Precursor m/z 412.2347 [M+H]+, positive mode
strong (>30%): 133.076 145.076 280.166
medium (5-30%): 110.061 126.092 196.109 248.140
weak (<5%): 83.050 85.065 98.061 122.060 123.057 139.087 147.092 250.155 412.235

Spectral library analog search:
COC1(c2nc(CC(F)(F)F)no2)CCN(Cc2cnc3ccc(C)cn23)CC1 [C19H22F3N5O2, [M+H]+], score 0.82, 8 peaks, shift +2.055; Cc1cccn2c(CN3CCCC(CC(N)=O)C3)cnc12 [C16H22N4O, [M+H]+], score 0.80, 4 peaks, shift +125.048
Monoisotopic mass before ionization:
411.2270
Which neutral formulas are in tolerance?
C22H29N5O3 (+0.9 ppm), C21H33NO7 (+4.2 ppm), C20H26FN9 (-5.1 ppm), C22H32ClF2N3 (+5.2 ppm), C19H33N5O3S (-7.3 ppm); 55 CHNOPSFCl formulas within 10 ppm
Which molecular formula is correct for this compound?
C22H29N5O3
Fragmentation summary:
280.166 C14H22N3O3+, 250.155 C13H20N3O2+, 248.140 C13H18N3O2+, 196.109 C9H14N3O2+, 145.076 C9H9N2+, 133.076 C8H9N2+, 126.092 C7H12NO+, 110.061 C6H8NO+
Propose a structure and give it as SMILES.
COC1(c2nc(C3CCOCC3)no2)CCN(Cc2cnc3c(C)cccn23)CC1
MS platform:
Bruker timsTOF Pro 2
CE:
40 eV
CCS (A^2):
199.2
